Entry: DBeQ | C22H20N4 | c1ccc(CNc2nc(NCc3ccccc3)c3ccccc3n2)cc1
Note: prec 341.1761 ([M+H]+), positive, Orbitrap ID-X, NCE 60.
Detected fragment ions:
strong (>30%): 91.054 [C7H7+]
medium (5-30%): 106.065 [C7H8N+]
weak (<5%): 145.063 [C8H7N3+] 65.038 249.114 [C15H13N4+]
